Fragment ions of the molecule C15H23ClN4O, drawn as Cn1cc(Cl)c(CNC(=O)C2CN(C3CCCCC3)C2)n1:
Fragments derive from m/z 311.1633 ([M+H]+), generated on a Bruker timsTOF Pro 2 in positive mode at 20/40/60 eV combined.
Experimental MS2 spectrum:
Dominant (> 30 %): m/z 129.022 [C5H6ClN2+] / 311.164 [C15H24ClN4O+]
Intermediate (5–30 %): m/z 112.113 [C7H14N+] / 200.059 [C8H11ClN3O+] / 229.085 [C9H14ClN4O+]
Minor (≤ 5 %): m/z 83.086 [C6H11+] / 158.048 [C6H9ClN3+]
CCS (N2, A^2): 182.7
